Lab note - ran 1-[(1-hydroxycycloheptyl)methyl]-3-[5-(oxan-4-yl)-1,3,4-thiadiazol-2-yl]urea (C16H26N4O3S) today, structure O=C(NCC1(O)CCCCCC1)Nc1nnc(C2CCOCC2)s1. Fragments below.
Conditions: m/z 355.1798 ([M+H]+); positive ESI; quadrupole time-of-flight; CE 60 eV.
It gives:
strong (>30%): 75.001 168.059 [C7H10N3S+] 186.070 [C7H12N3OS+] 194.038 [C8H8N3OS+] 212.048 [C8H10N3O2S+]
medium (5-30%): 67.055 [C5H7+] 156.060 [C6H10N3S+] 168.022 [C6H6N3OS+]
Collision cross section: 190.6
